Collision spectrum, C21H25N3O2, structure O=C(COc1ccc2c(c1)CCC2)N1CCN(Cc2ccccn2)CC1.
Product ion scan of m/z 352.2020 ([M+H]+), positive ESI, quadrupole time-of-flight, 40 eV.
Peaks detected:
84.069  97 C4H8N2+
92.050  181 C6H6N+
93.058  370 C6H7N+
97.077  98 C5H9N2+
98.085  105 C5H10N2+
109.077  96 C6H9N2+
115.056  53 C9H7+
117.070  164 C9H9+
119.061  103 C7H7N2+
119.087  85 C9H11+
121.077  1000 C7H9N2+
133.076  218 C8H9N2+
135.092  323 C8H11N2+
147.081  370 C10H11O+
147.093  61 C9H11N2+
176.119  132 C10H14N3+
178.135  627 C10H16N3+
190.134  66 C11H16N3+
218.118  145 C13H16NO2+
352.203  97 C21H26N3O2+
CCS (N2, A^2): 187.3
